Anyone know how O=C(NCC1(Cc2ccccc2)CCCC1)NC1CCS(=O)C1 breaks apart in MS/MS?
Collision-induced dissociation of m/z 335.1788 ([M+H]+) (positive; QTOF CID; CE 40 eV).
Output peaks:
120.0486 100
102.0380 94
91.0552 31
85.0118 30
146.0278 21
103.0222 18
105.0710 5
92.0176 4
95.0863 3
Collision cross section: 260.9
